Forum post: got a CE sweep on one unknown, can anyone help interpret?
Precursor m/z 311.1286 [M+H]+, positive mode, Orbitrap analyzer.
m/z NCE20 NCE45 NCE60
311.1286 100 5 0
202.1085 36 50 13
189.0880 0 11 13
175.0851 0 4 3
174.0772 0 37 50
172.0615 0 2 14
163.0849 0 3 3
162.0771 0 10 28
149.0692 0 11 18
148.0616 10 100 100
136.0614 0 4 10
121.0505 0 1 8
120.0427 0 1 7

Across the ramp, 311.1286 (C12H19N6O2S+) is the base peak at the low end and 148.0616 (C6H6N5+) at the high end.
Fragments	202.1085 C10H12N5+; 189.0880 C8H9N6+; 174.0772 C8H8N5+; 172.0615 C8H6N5+; 162.0771 C7H8N5+; 149.0692 C6H7N5+; 148.0616 C6H6N5+
Formula	C12H18N6O2S
Smiles	CCS(=O)(=O)NC1CCN(c2ncnc3nc[nH]c23)CC1
